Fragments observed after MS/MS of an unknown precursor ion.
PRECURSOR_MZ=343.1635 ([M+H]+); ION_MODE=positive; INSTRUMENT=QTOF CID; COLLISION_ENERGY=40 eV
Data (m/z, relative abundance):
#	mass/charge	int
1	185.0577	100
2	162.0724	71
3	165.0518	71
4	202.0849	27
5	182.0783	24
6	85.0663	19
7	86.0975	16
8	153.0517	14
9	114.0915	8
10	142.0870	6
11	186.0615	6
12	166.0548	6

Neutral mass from [M+H]+: 343.1635 - 1.0073 = 342.1562 Da.
Mass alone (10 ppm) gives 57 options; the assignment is C17H21F3N2O2, error +2.1 ppm, RDBE 7.
Fragment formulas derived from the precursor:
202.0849 C10H11F3N+, loss of C7H11NO2
185.0577 C10H8F3+, loss of C7H14N2O2
142.0870 C7H12NO2+, loss of C10H10F3N
114.0915 C6H12NO+, loss of C11H10F3NO
86.0975 C5H12N+, loss of C12H10F3NO2
85.0663 C5H9O+, loss of C12H13F3N2O
Possible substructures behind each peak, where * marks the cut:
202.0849 *NC1CC1c1ccccc1C(F)(F)F
185.0577 *C1CC1c1ccccc1C(F)(F)F
142.0870 *C(=O)CNC(=O)C(C)CC
114.0915 *CNC(=O)C(C)CC
Matched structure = 2-methyl-N-[({2-[2-(trifluoromethyl)phenyl]cyclopropyl}carbamoyl)methyl]butanamide, C17H21F3N2O2, CCC(C)C(=O)NCC(=O)NC1CC1c1ccccc1C(F)(F)F
